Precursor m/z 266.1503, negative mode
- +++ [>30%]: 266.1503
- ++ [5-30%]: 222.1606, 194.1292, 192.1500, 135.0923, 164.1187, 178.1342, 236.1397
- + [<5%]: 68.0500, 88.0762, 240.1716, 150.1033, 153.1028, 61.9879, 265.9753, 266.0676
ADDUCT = [M-H]-
FORMULA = C13H21N3O3
FRAGMENTS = 236.1397 C12H18N3O2-; 222.1606 C12H20N3O-; 194.1292 C10H16N3O-; 192.1500 C11H18N3-; 178.1342 C10H16N3-; 164.1187 C9H14N3-; 135.0923 C8H11N2-; 68.0500 C4H6N-
RDBE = 5
GROUPS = carboxylic acid, alcohol, pyrimidine
SMILES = CCN(CCO)c1cc(C(C)(C)C)nc(C(=O)O)n1
INSTRUMENT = Orbitrap ID-X
COLLISION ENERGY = NCE 20/30/60 merged
